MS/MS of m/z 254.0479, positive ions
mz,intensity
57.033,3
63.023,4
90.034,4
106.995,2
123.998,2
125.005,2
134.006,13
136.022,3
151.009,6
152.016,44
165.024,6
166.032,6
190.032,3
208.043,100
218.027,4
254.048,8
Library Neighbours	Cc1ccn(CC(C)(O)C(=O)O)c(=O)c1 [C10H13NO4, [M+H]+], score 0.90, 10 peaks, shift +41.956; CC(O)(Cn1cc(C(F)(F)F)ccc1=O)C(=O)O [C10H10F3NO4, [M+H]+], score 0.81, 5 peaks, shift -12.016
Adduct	[M+H]+
Neutral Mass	253.0409
Formula	C11H11NO4S
Fragments	208.043 C10H10NO2S+, 152.016 C7H6NOS+, 134.006 C7H4NS+
Neutral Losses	CH2O2 (formic acid (or H2O + CO)) to 208.043
Smiles	CC(O)(Cn1ccc2sccc2c1=O)C(=O)O
Instrument	Orbitrap ID-X, MSn scans merged into one pseudo-MS2
Collision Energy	stepped or merged NCE 20/30/40/60
